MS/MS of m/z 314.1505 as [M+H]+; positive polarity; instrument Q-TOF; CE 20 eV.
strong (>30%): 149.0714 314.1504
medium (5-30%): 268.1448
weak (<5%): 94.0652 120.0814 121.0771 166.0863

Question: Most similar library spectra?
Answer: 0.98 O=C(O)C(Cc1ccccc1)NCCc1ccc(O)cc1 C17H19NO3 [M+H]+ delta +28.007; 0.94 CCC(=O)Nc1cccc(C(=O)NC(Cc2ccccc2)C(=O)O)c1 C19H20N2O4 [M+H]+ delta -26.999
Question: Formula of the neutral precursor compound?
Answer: C17H19N3O3
Question: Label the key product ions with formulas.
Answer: 268.1448 C16H18N3O+, 149.0714 C8H9N2O+
Question: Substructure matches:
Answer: carboxylic acid, amide, benzene ring, pyrimidine
Question: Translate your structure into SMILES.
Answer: C(=O)(O)C(Cc1ccccc1)NC(=O)c1cncnc1C(C)C
